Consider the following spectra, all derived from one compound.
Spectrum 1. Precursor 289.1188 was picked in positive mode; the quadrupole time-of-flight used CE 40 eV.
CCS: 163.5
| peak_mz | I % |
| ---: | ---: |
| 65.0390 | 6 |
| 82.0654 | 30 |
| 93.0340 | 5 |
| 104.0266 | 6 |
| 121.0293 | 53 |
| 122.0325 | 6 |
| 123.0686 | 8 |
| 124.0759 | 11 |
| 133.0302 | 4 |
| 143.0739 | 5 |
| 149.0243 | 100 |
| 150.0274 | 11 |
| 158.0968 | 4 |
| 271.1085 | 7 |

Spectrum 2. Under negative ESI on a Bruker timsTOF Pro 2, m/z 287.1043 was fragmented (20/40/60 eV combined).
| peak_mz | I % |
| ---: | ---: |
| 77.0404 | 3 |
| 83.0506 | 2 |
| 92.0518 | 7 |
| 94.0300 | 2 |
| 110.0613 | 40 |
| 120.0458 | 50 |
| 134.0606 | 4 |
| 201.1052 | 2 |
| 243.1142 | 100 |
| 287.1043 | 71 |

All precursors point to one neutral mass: 288.1115 from 289.1188 as [M+H]+; 288.1116 from 287.1043 as [M-H]-.
{"formula": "C15H16N2O4", "fragments": "from the [M-H]- precursor, 243.1142 C14H15N2O2-, 134.0606 C8H8NO-, 120.0458 C7H6NO-, 110.0613 C6H8NO-, 92.0518 C6H6N-", "smiles": "Cc1noc(C)c1CCNC(=O)c1cccc(C(=O)O)c1"}
